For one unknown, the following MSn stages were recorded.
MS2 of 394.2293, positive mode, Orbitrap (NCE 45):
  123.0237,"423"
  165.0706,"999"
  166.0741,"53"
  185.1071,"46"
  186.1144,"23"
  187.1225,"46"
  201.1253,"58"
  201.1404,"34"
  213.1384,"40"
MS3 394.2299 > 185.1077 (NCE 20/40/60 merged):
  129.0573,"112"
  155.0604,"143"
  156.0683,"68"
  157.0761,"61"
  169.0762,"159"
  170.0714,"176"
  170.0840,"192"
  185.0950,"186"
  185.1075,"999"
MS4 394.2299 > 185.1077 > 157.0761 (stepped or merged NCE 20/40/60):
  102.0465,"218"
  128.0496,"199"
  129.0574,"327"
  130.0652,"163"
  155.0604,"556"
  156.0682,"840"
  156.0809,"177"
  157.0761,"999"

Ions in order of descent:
C24H29FN3O+ -(C12H16FNO)-> C12H13N2+ -(C2H4)-> C10H9N2+
Adduct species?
[M+H]+
Based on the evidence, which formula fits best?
C24H28FN3O
What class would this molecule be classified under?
Carbonyl compounds
Structure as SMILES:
c1(F)ccc(C(=O)CCCN2CCC3C(C2)c2cccc4c2N3CCN4C)cc1
Give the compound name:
lumateperone
